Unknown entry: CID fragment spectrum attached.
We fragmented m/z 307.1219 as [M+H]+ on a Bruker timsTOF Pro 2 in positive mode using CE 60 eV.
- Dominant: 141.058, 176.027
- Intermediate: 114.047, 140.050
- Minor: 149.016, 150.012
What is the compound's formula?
C16H19ClN2O2
Present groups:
alcohol, methoxy, tertiary amine, benzene ring, pyridine, pyrrolidine, aryl chloride
Deduced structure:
COC1CC(CO)N(Cc2ccc(Cl)c3cccnc23)C1
